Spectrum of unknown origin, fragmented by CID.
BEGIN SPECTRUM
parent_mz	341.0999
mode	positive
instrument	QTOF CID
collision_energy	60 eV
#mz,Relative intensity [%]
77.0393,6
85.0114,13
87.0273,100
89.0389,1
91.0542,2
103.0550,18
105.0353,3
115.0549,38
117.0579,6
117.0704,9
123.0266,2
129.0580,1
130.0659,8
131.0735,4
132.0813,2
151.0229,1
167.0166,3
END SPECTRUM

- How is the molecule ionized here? [M+H]+
- Write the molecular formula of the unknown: C15H20N2O3S2
- SMILES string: C1CC(C(=O)N2CCc3c(cccc3S(=O)(=O)NC)C2)CS1
